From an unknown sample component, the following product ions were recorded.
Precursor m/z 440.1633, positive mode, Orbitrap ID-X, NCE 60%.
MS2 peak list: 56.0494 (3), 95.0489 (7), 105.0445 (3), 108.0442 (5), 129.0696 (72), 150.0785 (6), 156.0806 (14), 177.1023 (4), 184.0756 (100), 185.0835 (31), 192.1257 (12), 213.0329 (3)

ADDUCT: [M+H]+
NEUTRAL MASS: 439.1566
FORMULA: C23H25N3O4S
GROUPS: lactam; aniline nitrogen; sulfonamide; benzene ring
SMILES: CC(C)N1CCCn2cc(S(=O)(=O)Nc3ccc(Oc4ccccc4)cc3)cc2C1=O
NAME: 1-OXO-N-(4-PHENOXYPHENYL)-2-(PROPAN-2-YL)-1H,2H,3H,4H,5H-PYRROLO[1,2-A][1,4]DIAZEPINE-8-SULFONAMIDE
